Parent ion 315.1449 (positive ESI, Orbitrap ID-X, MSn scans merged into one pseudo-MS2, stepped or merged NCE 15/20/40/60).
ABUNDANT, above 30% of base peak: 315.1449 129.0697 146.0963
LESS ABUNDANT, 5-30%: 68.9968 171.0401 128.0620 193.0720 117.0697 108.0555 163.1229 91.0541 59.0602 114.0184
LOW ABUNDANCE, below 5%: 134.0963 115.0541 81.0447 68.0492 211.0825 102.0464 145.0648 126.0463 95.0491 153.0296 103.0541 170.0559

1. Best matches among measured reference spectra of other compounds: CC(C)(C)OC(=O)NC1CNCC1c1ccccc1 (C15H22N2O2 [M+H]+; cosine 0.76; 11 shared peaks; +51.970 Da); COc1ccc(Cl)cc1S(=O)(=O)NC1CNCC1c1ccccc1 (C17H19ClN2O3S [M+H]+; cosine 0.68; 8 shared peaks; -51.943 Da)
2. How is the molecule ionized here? [M+H]+
3. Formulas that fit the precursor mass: C14H20F2N4S (-0.2 ppm), C16H18N4O3 (-0.8 ppm), C13H27FO3S2 (-3.0 ppm), C15H22O7 (+3.4 ppm); 22 CHNOPSFCl formulas within 5 ppm
4. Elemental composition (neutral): C16H18N4O3
5. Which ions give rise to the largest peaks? 193.0720 C8H9N4O2+, 163.1229 C10H15N2+, 146.0963 C10H12N+, 129.0697 C10H9+, 128.0620 C10H8+, 117.0697 C9H9+, 91.0541 C7H7+, 59.0602 C2H7N2+
6. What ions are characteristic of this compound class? 91.0541 = benzyl/tropylium
7. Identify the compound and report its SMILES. Cn1c(=O)[nH]cc(C(=O)N2CC(N)C(c3ccccc3)C2)c1=O
